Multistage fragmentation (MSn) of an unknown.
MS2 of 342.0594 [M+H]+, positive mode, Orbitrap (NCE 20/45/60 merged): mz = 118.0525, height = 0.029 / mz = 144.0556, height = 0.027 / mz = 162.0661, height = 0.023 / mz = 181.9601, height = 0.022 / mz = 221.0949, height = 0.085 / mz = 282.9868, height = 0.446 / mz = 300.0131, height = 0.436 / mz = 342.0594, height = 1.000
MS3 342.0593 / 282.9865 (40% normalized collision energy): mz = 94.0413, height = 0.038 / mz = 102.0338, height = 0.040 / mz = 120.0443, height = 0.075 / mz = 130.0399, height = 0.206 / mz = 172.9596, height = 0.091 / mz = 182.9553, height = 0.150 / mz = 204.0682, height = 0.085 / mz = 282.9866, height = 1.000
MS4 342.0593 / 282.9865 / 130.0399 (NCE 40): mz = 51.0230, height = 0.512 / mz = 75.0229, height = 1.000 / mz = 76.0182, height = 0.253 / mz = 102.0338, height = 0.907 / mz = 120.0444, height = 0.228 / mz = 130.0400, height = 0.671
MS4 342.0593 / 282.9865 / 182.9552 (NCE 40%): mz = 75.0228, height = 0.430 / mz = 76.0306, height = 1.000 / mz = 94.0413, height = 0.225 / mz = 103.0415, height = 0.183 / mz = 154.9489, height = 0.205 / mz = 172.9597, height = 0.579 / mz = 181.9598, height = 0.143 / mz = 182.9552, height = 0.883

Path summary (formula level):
C17H17BrN3+, minus C3H9N gives C14H8BrN2+
- Top-ranked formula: C17H16BrN3
- Proposed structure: CC(C)Nc1nc(-c2ccc(Br)cc2)nc2ccccc12
